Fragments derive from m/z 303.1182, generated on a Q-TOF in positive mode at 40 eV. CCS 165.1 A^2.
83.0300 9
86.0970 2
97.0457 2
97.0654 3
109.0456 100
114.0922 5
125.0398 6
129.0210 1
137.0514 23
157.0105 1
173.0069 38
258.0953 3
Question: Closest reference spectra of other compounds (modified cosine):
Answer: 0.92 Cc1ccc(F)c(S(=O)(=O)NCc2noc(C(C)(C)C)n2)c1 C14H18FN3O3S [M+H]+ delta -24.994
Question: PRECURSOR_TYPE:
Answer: [M+H]+
Question: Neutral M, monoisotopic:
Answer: 302.1100
Question: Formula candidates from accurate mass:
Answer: C15H23ClO2S (+0.6 ppm), C13H16F6O (+1.3 ppm), C13H19FN2O3S (+2.9 ppm), C8H15ClN10O (-3.2 ppm), C13H22N2O2S2 (-4.5 ppm); 48 CHNOPSFCl formulas within 10 ppm
Question: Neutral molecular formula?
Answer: C13H19FN2O3S
Question: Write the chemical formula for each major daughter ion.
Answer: 173.0069 C7H6FO2S+, 114.0922 C6H12NO+, 109.0456 C7H6F+
Question: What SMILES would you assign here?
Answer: CCC(CC)(NS(=O)(=O)c1c(C)cccc1F)C(N)=O
Question: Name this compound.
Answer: 2-ethyl-2-(2-fluoro-6-methylbenzenesulfonamido)butanamide
